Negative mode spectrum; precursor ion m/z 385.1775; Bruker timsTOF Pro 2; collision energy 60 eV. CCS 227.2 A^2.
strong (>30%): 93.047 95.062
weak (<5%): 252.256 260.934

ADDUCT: [M-H]-
NEUTRAL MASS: 386.1855
FORMULA: C22H22N6O
FRAGMENTS: 95.062 C5H7N2-, 93.047 C5H5N2-
SMILES: CCc1c(C(=O)Nc2cccc(-c3nccn3CC)c2)cnn1-c1ccccn1
NAME: 5-ethyl-N-[3-(1-ethyl-1H-imidazol-2-yl)phenyl]-1-(pyridin-2-yl)-1H-pyrazole-4-carboxamide
